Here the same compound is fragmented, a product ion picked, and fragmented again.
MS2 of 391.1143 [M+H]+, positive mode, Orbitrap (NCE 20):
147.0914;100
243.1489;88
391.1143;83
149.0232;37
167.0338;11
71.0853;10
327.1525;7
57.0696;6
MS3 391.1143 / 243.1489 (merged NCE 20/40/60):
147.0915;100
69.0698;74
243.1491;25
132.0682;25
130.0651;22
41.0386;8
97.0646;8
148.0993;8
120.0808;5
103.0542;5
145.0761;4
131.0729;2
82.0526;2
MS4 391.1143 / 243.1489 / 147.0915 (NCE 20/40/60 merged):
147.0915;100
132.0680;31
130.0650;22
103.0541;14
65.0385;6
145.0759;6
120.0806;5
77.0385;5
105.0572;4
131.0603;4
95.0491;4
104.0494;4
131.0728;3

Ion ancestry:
C19H23N2O3S2+, minus C4H4O2S2 gives C15H19N2O+, minus C6H8O gives C9H11N2+
Neutral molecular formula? C19H22N2O3S2
Connectivity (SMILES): O=C(Nc1ccc2c(c1)CCCN2S(=O)(=O)c1cccs1)C1CCCC1
